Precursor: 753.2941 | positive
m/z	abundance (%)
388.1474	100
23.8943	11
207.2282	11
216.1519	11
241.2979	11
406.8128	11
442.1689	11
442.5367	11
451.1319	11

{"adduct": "[2M+Na]+", "formula": "C21H20FN3O2", "smiles": "O=C(CCCc1nc2ccccc2c(=O)[nH]1)N1CCc2cc(F)ccc2C1", "instrument": "Bruker timsTOF Pro 2", "collision_energy": "60 eV", "ccs": "263.9"}
